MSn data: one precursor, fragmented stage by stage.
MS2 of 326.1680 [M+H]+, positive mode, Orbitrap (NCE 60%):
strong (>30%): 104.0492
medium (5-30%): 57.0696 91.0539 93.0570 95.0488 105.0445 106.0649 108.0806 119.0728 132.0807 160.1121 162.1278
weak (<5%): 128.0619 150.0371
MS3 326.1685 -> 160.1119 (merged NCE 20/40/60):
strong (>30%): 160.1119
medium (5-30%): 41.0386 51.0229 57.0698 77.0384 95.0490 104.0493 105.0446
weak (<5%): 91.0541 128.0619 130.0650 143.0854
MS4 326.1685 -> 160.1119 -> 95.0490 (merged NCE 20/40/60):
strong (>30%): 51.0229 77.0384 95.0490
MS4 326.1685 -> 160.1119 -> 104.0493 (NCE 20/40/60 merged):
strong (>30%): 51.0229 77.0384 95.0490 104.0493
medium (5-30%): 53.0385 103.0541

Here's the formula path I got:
C19H24N3S+ -(C8H10N2S)-> C11H14N+ -(C4H8)-> C7H6N+
{"formula": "C19H23N3S", "smiles": "CCCCC(=NNC(=S)Nc1cccc(C)c1)c1ccccc1"}
